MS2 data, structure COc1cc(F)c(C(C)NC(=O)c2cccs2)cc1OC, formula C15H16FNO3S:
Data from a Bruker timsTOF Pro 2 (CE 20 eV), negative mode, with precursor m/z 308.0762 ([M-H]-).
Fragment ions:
big peaks at m/z 82.9967, 204.0673, 308.0769.
mid-size peaks at m/z 224.0747, 189.0440, 288.0711, 155.0498.
small peaks at m/z 209.0479.
